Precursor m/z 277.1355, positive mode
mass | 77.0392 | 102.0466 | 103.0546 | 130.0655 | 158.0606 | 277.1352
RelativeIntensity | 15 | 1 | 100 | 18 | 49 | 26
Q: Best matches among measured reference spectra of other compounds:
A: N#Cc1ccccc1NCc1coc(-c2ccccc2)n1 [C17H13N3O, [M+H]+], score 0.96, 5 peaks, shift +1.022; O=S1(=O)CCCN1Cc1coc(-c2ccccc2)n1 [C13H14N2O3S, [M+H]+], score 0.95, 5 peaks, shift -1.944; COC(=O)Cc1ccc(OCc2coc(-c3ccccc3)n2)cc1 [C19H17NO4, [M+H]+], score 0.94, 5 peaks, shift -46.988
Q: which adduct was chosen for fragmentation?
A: [M+H]+
Q: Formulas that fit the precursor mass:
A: C8H17FN8S (+0.5 ppm), C15H17FN2O2 (+3.0 ppm), C14H22ClFO2 (-3.7 ppm), C9H19F3N2O4 (-5.3 ppm); 19 CHNOPSFCl formulas within 10 ppm
Q: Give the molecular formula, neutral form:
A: C15H17FN2O2
Q: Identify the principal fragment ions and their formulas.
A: 130.0655 C9H8N+
Q: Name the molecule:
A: [(2S,4S)-4-fluoro-1-[(2-phenyl-1,3-oxazol-4-yl)methyl]pyrrolidin-2-yl]methanol
Q: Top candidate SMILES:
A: OCC1CC(F)CN1Cc1coc(-c2ccccc2)n1
Q: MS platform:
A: Bruker timsTOF Pro 2
Q: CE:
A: 20/40/60 eV combined
Q: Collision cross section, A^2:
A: 164.3
